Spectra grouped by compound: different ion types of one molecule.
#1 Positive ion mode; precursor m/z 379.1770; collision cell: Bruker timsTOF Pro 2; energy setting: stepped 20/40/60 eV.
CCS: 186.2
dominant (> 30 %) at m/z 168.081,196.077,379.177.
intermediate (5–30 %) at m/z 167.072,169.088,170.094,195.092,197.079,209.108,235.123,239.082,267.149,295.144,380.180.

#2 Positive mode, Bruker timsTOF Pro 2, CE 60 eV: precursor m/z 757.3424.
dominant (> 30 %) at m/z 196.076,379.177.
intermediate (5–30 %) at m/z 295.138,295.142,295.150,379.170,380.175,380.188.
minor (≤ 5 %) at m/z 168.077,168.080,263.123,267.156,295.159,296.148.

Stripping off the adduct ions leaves 378.1697 from 379.1770 as [M+H]+, 378.1676 from 757.3424 as [2M+H]+.
Identify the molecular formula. C21H22N4O3. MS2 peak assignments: from the [M+H]+ precursor, 295.144 C18H19N2O2+; 267.149 C17H19N2O+; 235.123 C16H15N2+; 196.077 C13H10NO+; 168.081 C12H10N+. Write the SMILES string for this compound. COC1CC(c2nnc(C)o2)N(C(=O)c2cc(C3CC3)nc3ccccc23)C1.
